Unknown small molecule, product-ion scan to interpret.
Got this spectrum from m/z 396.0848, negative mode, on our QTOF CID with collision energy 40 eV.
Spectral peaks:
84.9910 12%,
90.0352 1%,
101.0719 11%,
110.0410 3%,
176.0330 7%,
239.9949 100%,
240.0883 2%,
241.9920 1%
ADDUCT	[M-H]-
FORMULA	C14H18F3N3O5S
GROUPS	amide; sulfonamide; benzene ring; trifluoromethyl
SMILES	CNC(=O)CN(C)C(=O)CCNS(=O)(=O)c1ccc(OC(F)(F)F)cc1
